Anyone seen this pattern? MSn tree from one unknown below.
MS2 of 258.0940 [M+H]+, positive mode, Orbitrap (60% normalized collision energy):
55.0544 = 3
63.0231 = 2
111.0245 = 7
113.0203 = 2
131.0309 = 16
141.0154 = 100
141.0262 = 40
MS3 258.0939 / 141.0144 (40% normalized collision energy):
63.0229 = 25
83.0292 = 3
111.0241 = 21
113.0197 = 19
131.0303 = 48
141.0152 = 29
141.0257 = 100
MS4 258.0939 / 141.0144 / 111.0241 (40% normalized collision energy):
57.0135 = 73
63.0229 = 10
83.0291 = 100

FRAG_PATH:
C12H14F2NO3+, minus C5H11NO2 gives C7H3F2O+
Formula	C12H13F2NO3
Smiles	O=C(O)CCCCNC(=O)c1cc(F)ccc1F
